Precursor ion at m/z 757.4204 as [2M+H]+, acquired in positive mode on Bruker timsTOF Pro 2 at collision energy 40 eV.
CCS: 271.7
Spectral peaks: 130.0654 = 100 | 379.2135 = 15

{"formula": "C22H26N4O2", "groups": "amide; tertiary amine; benzene ring; indole", "smiles": "CCNC(=O)c1cccc(NC(=O)CN(CC)Cc2ccc3[nH]ccc3c2)c1"}
